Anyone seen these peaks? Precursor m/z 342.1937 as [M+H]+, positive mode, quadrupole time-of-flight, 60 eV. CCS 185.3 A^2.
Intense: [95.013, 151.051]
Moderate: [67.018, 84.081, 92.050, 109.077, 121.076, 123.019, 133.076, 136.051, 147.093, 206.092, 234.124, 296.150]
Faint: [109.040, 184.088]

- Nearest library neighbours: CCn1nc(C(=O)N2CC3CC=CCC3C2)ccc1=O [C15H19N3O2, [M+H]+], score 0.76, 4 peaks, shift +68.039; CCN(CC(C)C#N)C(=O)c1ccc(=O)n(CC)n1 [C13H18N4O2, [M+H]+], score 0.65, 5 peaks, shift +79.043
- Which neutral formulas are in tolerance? C15H32FNO2S2 (+1.7 ppm), C18H23N5O2 (+3.7 ppm), C10H27N7O4S (+5.6 ppm), C15H29F2NO3S (+8.2 ppm); 30 CHNOPSFCl formulas within 10 ppm
- Formula: C18H23N5O2
- Can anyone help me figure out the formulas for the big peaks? 151.051 C7H7N2O2+; 123.019 C5H3N2O2+; 92.050 C6H6N+
- Note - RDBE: 10
- Resolved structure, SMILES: n1c(C(=O)N2CCCC2CNc2cccc(C)n2)ccc(=O)n1CC
